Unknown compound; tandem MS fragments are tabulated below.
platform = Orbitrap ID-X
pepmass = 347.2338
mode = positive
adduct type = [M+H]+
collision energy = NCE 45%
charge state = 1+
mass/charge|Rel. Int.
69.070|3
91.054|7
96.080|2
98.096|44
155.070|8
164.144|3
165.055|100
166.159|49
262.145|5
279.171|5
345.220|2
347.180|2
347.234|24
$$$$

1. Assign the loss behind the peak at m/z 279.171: C5H8
2. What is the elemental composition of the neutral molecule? C20H30N2O3
3. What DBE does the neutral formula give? 7
4. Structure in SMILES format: COc1cc(OC)cc(C(=O)NCC2CCN(C3CCCC3)CC2)c1
